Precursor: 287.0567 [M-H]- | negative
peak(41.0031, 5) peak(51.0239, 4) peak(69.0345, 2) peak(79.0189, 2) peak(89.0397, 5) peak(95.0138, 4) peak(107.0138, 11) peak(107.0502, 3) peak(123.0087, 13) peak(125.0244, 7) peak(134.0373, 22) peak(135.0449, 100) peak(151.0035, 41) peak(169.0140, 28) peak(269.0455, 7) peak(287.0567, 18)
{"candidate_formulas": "C16H16OS2 (-1.0 ppm), C7H14ClFN4O5 (+1.0 ppm), C15H12O6 (+2.0 ppm); 25 CHNOPSFCl formulas within 5 ppm", "formula": "C15H12O6", "np_class": "Shikimates and Phenylpropanoids / Flavonoids / Flavanones", "groups": "ketone, phenol, benzene ring", "smiles": "O=C1CC(c2ccc(O)c(O)c2)Oc2c1ccc(O)c2O", "name": "Isookanin", "main_family": "Fabaceae", "instrument": "Orbitrap ID-X, MSn scans merged into one pseudo-MS2", "collision_energy": "merged NCE 20/30/40/60"}
